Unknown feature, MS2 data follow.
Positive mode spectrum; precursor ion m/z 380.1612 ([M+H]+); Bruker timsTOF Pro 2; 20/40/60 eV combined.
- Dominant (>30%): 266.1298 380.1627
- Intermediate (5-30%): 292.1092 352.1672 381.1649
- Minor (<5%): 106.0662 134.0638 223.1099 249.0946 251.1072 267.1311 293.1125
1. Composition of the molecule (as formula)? C21H21N3O4
2. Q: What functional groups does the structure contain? amide, methoxy, benzene ring, pyrazole
3. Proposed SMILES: COc1cccc(-c2cc(NC(=O)C3COCCO3)n(-c3ccccc3)n2)c1
